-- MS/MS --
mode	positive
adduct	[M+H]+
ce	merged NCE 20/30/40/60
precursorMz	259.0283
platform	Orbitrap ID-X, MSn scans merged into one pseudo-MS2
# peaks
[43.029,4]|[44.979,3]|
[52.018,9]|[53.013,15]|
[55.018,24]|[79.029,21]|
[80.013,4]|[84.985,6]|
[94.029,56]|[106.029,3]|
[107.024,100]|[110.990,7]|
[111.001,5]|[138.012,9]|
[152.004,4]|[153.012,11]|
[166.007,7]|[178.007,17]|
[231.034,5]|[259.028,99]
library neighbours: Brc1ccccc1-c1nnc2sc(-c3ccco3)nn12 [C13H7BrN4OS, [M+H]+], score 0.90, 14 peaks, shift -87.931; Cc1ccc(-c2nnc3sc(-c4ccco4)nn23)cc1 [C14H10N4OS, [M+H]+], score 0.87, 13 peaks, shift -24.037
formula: C11H6N4O2S
fragments: 231.034 C10H7N4OS+
neutral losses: CO (carbon monoxide) to 231.034
smiles: c1coc(-c2nn3c(-c4ccco4)nnc3s2)c1
name: 3,6-bis(2-furanyl)-[1,2,4]triazolo[3,4-b][1,3,4]thiadiazole
